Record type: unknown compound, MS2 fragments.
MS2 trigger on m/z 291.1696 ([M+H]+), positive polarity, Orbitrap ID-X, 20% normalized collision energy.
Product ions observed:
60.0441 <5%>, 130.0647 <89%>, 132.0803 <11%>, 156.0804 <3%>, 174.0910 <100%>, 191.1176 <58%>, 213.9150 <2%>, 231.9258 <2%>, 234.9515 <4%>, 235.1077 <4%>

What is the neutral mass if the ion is [M+H]+? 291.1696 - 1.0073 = 290.1623 Da.
With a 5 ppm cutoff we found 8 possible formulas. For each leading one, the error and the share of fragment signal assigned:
C10H23N6O2P +1.1 ppm, 60%
C16H22N2O3 -2.5 ppm, 97%
C9H19FN8O2 +2.8 ppm, 60%
Fragment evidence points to C16H22N2O3; deviation -2.5 ppm, 7 rings plus double bonds.
With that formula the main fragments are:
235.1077 C12H15N2O3+, loss of butene (C4H8)
191.1176 C11H15N2O+, loss of a Boc group, as isobutene + CO2 (C5H8O2)
174.0910 C11H12NO+, loss of C5H11NO2
132.0803 C9H10N+, loss of C7H13NO3
130.0647 C9H8N+, loss of C7H15NO3; indolylmethyl (quinolinium)
60.0441 C2H6NO+, loss of C14H17NO2
Rough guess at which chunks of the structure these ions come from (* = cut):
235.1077 *OC(=O)NC(CO)Cc1c[nH]c2ccccc12
191.1176 *NC(CO)Cc1c[nH]c2ccccc12
174.0910 *C(CO)Cc1c[nH]c2ccccc12
132.0803 *Cc1c[nH]c2ccccc12
Record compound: Boc-d-tryptophanol [C16H22N2O3] CC(C)(C)OC(=O)NC(CO)Cc1c[nH]c2ccccc12
